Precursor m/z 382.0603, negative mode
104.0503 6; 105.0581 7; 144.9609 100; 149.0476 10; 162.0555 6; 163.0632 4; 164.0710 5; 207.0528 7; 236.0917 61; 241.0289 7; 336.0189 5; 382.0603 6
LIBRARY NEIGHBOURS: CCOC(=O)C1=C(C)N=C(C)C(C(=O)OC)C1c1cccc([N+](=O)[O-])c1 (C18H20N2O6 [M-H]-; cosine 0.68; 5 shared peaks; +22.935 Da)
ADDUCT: [M-H]-
FORMULA: C18H19Cl2NO4
FRAGMENTS: 236.0917 C12H14NO4-, 149.0476 C8H7NO2-, 144.9609 C6H3Cl2-
CLASS: Hydropyridines
SMILES: CCOC(=O)C1=C(C)NC(C)=C(C(=O)OC)C1c1cccc(Cl)c1Cl
NAME: felodipine
INSTRUMENT: Orbitrap ID-X, MSn scans merged into one pseudo-MS2
COLLISION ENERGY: merged NCE 15/20/40/60
